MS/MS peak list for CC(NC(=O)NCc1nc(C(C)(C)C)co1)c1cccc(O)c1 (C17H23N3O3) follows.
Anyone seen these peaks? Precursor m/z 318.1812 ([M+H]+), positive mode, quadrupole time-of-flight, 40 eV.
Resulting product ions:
above 30% of base peak: 110.0971 [C7H12N+]	121.0653 [C8H9O+]	138.0920 [C8H12NO+]. 5-30%: 77.0396 [C6H5+]	91.0551 [C7H7+]	93.0708 [C7H9+]	103.0549 [C8H7+]	126.0919 [C7H12NO+]	155.1186 [C8H15N2O+].
Ion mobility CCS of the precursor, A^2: 179.4
